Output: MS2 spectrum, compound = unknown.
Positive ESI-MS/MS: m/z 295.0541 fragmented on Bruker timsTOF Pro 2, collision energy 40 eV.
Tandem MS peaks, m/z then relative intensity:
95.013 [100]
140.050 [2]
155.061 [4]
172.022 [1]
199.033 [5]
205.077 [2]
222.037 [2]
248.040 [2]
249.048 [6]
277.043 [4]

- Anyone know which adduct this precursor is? [M+H]+
- Molecular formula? C16H10N2O2S
- Molecular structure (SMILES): N#Cc1cc(-c2ccccc2)sc1NC(=O)c1ccco1
